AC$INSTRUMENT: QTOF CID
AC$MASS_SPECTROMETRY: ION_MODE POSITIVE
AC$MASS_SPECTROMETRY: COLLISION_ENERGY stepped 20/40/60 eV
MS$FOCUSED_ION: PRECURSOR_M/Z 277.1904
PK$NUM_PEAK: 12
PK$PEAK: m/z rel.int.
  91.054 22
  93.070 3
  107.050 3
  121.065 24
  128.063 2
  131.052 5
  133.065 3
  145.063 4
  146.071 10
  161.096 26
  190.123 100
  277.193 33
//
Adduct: [M+H]+
Formula: C16H24N2O2
Groups: amide, methoxy, tertiary amine, benzene ring, pyrrolidine
Smiles: C(CN1CCC(c2ccccc2OC)C1)C(=O)NCC
